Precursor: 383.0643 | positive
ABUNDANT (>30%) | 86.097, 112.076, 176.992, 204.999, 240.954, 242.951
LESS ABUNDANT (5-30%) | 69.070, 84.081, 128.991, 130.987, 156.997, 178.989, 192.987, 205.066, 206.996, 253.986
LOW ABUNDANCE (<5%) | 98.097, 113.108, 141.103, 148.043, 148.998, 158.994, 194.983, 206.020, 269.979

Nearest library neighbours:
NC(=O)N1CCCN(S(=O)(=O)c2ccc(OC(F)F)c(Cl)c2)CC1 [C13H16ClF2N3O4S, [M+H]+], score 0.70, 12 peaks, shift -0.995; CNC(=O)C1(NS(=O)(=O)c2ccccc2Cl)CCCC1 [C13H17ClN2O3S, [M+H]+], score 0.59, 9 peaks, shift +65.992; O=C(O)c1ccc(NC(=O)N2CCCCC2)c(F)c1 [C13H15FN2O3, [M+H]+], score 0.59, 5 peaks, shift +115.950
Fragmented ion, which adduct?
[M+H]+
Top-ranked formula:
C14H17ClF2N2O4S
Fragment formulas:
240.954 C7H4ClF2O3S+, 128.991 C6H3ClF+, 112.076 C6H10NO+, 86.097 C5H12N+, 84.081 C5H10N+
Informative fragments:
84.081 = tetrahydropyridinium (piperidine type)
Identify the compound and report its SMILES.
O=C(CNS(=O)(=O)c1ccc(OC(F)F)c(Cl)c1)N1CCCCC1
Instrument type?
Bruker timsTOF Pro 2
Collision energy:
40 eV
Collision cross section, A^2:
185.8
